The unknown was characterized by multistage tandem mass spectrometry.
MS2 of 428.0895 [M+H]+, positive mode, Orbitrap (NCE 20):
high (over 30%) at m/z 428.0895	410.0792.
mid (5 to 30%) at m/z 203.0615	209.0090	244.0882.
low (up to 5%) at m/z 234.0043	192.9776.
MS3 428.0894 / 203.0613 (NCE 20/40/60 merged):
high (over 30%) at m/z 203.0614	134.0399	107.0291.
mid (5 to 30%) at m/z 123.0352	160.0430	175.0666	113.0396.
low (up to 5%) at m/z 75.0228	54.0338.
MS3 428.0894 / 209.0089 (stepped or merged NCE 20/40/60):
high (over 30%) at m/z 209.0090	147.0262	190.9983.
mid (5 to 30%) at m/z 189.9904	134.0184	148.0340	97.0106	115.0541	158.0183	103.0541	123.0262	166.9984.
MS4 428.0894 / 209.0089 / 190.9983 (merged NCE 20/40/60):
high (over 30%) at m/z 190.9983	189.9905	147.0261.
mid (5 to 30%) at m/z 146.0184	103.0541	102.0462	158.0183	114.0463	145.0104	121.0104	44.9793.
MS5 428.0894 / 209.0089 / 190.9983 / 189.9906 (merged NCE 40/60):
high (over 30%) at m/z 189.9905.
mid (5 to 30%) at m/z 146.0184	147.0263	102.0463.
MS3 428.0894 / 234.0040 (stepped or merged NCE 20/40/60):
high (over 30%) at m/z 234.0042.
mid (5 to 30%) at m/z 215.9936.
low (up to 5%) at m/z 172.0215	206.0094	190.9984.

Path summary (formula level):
C21H19FN3O2S2+, minus C10H11NOS2 gives C11H8FN2O+
C21H19FN3O2S2+, minus C11H10FN3O gives C10H9OS2+, minus H2O gives C10H7S2+, minus H gives C10H6S2+
C21H19FN3O2S2+, minus C10H11FN2O gives C11H8NOS2+
1. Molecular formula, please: C21H18FN3O2S2
2. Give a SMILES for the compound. Cn1nc(-c2ccc(F)cc2)cc1C(=O)NCC(O)c1ccc(-c2cccs2)s1
3. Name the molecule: N-(2-{[2,2'-bithiophene]-5-yl}-2-hydroxyethyl)-3-(4-fluorophenyl)-1-methyl-1H-pyrazole-5-carboxamide
